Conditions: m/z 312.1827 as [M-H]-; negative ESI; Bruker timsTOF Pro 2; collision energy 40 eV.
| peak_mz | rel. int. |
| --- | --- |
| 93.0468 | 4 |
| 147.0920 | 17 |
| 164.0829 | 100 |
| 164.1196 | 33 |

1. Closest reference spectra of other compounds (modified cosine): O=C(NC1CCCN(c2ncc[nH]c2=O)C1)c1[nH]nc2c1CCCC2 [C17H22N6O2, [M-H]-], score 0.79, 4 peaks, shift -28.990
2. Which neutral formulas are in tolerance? C13H28FNO6 (-0.3 ppm), C17H23N5O (-0.9 ppm), C14H24FN5O2 (-4.6 ppm), C15H28N3O2P (-6.2 ppm), C11H25F2N5O3 (-8.2 ppm); 17 CHNOPSFCl formulas within 10 ppm
3. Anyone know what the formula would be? C17H23N5O
4. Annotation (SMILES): O=C(C1CCc2[nH]ncc2C1)N1CCC(Cc2ncc[nH]2)CC1
5. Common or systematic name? 5-{4-[(1H-imidazol-2-yl)methyl]piperidine-1-carbonyl}-4,5,6,7-tetrahydro-1H-indazole
